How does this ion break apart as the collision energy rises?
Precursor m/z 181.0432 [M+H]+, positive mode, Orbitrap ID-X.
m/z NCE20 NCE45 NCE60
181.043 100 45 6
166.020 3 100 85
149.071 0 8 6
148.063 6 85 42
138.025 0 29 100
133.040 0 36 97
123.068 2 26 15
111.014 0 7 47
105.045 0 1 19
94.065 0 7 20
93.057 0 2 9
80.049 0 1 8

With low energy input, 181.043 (C8H9N2OS+) is the prominent product ion; with high energy input, 138.025 (C6H6N2S+) is.
Note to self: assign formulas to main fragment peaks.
166.020 C7H6N2OS+, 138.025 C6H6N2S+
Proposed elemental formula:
C8H8N2OS
State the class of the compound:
Organoheterocyclic compounds > Benzimidazoles
Which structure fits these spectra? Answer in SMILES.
COc1ccc2[nH]c(=S)[nH]c2c1
